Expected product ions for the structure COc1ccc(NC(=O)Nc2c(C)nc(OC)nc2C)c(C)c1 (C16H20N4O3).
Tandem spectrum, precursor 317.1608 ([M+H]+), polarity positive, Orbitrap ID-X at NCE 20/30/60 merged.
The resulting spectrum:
56.0492 9
94.0648 3
109.0757 5
121.0394 2
123.0549 2
137.0707 6
138.0911 5
152.0815 5
154.0972 6
180.0766 100
317.1607 61
